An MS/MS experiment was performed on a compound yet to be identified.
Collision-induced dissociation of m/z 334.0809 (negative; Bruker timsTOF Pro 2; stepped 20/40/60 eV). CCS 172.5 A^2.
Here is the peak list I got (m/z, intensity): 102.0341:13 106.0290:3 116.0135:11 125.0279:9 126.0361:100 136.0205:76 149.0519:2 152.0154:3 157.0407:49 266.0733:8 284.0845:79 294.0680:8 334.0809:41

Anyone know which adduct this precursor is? [M-H]-. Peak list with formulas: 284.0845 C15H11FN3O2-; 136.0205 C7H3FNO-; 126.0361 C6H5FNO-. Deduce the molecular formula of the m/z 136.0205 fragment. C7H3FNO-. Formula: C16H12F3N3O2. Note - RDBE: 11. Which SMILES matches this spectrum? N#Cc1ccc(NCC(=O)Nc2ccc(F)cc2OC(F)F)cc1. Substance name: 2-[(4-cyanophenyl)amino]-N-[2-(difluoromethoxy)-4-fluorophenyl]acetamide.
